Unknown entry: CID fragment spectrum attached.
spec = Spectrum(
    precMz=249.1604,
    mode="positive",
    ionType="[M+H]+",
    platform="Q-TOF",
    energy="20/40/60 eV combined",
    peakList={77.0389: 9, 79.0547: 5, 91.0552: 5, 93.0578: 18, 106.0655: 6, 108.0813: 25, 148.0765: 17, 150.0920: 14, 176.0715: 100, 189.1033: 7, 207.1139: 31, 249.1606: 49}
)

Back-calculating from [M+H]+, 249.1604 - 1.0073 yields a neutral mass of 248.1531 Da.
Q: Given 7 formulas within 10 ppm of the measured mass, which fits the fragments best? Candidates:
C7H20N8S -0.2 ppm, 33%
C14H20N2O2 +2.6 ppm, 98%
C12H25O3P -4.1 ppm, 0%
C9H21ClN6 +6.0 ppm, 10%
C7H17FN8O +8.8 ppm, 36%
Checked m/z 176.0715 again - fits C10H10NO2+ under C14H20N2O2, nothing fits under C7H17FN8O.
In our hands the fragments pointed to C14H20N2O2: +2.6 ppm, RDBE 6.
Main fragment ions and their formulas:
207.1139 C11H15N2O2+, loss of propene (C3H6)
189.1033 C11H13N2O+, loss of C3H8O
176.0715 C10H10NO2+, loss of C4H11N
150.0920 C9H12NO+, loss of C5H9NO
148.0765 C9H10NO+, loss of C5H11NO
108.0813 C7H10N+, loss of C7H11NO2
77.0389 C6H5+, loss of C8H16N2O2; phenyl
Product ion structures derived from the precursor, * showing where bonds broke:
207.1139 *N(C)C(=O)c1ccc(C)c(NC(C)=O)c1
176.0715 *C(=O)c1ccc(C)c(NC(C)=O)c1
150.0920 *c1ccc(C)c(NC(C)=O)c1
148.0765 *c1ccc(C)c(NC(C)=O)c1
Record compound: 3-acetamido-N,4-dimethyl-N-(propan-2-yl)benzamide [C14H20N2O2] CC(=O)Nc1cc(C(=O)N(C)C(C)C)ccc1C
